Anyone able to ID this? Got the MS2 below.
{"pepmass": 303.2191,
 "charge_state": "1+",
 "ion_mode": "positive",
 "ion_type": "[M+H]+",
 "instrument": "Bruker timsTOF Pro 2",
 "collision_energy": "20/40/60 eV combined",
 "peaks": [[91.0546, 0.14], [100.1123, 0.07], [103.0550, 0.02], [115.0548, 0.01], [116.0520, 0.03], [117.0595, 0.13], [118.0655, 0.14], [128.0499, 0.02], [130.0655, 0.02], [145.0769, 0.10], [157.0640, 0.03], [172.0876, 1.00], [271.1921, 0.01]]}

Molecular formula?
C17H26N4O
Chemical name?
(2-ethyl-2-methoxybutyl)({1-[4-(1H-1,2,4-triazol-1-yl)phenyl]ethyl})amine
Proposed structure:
c1cc(C(C)NCC(CC)(CC)OC)ccc1-n1cncn1
